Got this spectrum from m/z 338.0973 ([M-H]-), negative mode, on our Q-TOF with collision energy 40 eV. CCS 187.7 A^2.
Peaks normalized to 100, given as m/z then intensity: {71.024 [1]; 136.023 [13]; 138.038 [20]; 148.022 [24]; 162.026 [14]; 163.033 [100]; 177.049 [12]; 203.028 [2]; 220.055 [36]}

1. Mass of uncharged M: 339.1041
2. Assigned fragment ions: 220.055 C10H10N3OS-; 163.033 C8H7N2S-; 148.022 C8H6NS-
3. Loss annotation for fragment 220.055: C8H6O
4. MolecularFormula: C18H17N3O2S
5. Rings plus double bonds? 12
6. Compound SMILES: Cc1ccc2nc(NC(=O)CNC(=O)Cc3ccccc3)sc2c1
